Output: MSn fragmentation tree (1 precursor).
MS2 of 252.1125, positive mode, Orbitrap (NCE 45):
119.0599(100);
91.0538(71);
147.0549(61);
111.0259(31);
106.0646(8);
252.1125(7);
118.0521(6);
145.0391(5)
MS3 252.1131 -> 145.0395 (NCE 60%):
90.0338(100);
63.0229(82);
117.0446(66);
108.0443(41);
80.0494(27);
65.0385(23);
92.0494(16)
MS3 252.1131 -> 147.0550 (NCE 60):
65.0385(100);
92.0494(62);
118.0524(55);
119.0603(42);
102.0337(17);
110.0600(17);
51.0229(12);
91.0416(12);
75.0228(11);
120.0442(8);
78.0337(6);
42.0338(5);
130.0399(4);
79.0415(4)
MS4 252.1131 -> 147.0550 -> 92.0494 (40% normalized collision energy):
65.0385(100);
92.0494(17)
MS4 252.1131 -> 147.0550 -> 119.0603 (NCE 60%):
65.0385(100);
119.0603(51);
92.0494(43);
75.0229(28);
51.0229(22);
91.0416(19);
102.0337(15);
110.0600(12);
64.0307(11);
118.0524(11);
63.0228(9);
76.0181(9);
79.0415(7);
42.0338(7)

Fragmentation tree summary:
C15H14N3O+ -(C7H9N)-> C8H5N2O+
C15H14N3O+ -(C7H7N)-> C8H7N2O+ -(C2HNO)-> C6H6N+
C15H14N3O+ -(C7H7N)-> C8H7N2O+ -(CO)-> C7H7N2+
1. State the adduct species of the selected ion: [M+H]+
2. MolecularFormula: C15H13N3O
3. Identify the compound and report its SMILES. O=C(NCc1ccccc1)c1c[nH]c2ncccc12
